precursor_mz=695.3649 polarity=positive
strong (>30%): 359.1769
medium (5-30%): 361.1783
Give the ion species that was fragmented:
[2M+Na]+
What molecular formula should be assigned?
C18H28N2O2S
Instrument:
Bruker timsTOF Pro 2
CE:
40 eV
Collision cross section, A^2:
261.6
